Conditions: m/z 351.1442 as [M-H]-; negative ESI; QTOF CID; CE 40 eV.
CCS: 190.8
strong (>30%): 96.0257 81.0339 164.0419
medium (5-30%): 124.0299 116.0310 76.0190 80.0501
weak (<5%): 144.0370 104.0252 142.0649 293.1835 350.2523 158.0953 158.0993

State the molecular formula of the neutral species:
C17H19F3N4O
Formula, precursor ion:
C17H18F3N4O-
Can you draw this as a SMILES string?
CC1(C)CC(NC(=O)Nc2ccn(CC(F)(F)F)n2)c2ccccc21
